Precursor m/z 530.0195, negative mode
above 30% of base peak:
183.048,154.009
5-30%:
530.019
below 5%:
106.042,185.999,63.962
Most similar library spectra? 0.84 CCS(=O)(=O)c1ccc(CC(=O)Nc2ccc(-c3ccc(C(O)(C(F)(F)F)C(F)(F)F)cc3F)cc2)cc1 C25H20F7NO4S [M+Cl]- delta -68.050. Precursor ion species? [M-H]-. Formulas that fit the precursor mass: C15H18NO18P (+1.2 ppm), C16H17ClF3N5O6S2 (+1.3 ppm), C23H18Cl2F3NO4S (-3.4 ppm); 309 CHNOPSFCl formulas within 5 ppm. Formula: C23H18Cl2F3NO4S. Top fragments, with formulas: 183.048 C9H11O2S-. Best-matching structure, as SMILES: CCS(=O)(=O)c1ccc(CC(=O)Nc2cc(Cl)c(-c3ccccc3OC(F)(F)F)c(Cl)c2)cc1. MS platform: Orbitrap ID-X. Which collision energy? NCE 20/30/60 merged.
